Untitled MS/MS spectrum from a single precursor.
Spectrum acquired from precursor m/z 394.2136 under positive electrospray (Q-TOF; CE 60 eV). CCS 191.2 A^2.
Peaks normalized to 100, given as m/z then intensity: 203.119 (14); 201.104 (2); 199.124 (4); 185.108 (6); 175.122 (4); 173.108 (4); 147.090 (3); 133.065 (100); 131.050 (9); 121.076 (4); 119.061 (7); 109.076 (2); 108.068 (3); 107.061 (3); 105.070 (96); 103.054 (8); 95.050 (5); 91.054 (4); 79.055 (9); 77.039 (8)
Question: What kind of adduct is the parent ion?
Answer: [M+H]+
Question: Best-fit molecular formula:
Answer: C23H27N3O3
Question: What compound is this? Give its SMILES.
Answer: c1ccc2c(c1)C(CC(=O)Nc1ccccc1N1CCC(C(N)=O)CC1)CCO2
